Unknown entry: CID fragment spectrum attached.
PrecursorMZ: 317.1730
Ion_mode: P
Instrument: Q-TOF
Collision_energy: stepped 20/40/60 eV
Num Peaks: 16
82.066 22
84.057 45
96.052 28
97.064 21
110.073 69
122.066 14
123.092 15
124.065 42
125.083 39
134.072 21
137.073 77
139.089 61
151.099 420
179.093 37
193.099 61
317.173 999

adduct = [M+H]+
formula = C15H20N6O2
smiles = C1(C(=O)N(C)c2ccc(OC)nc2)Cn2c(C)nnc2CN1C
name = N-(6-methoxypyridin-3-yl)-N,3,7-trimethyl-5H,6H,7H,8H-[1,2,4]triazolo[4,3-a]pyrazine-6-carboxamide
